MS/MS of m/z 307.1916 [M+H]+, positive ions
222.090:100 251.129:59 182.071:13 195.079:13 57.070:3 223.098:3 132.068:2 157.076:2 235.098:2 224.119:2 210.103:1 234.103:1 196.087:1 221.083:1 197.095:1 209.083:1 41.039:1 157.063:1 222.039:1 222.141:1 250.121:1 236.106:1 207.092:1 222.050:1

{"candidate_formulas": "C11H23F5N4 (+0.1 ppm), C15H27FO5 (+0.2 ppm), C19H22N4 (-0.4 ppm), C16H31FS2 (-2.6 ppm), C18H26O4 (+4.0 ppm); 9 CHNOPSFCl formulas within 5 ppm", "formula": "C19H22N4", "smiles": "CCCc1cc(NC(C)CC)n2c(nc3ccccc32)c1C#N", "instrument": "Orbitrap ID-X", "collision_energy": "NCE 60%"}
